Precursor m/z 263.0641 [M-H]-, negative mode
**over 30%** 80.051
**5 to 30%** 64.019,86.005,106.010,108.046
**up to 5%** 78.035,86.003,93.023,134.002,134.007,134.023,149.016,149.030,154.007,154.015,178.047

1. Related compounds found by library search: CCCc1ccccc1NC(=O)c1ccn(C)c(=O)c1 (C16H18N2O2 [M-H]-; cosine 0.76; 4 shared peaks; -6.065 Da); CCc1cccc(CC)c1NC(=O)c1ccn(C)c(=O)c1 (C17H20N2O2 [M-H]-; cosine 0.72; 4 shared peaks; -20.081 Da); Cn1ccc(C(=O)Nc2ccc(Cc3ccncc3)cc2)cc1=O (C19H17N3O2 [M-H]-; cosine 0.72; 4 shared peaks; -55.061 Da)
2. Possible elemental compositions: C13H10F2N2O2 (+1.3 ppm), C8H8N8O3 (-2.1 ppm), C10H17ClN2O2S (+5.5 ppm); 31 CHNOPSFCl formulas within 10 ppm
3. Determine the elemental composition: C13H10F2N2O2
4. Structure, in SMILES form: Cn1ccc(C(=O)Nc2ccc(F)c(F)c2)cc1=O
5. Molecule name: N-(3,4-difluorophenyl)-1-methyl-2-oxo-1,2-dihydropyridine-4-carboxamide
6. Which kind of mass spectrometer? Bruker timsTOF Pro 2
7. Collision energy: 60 eV
8. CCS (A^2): 156.3
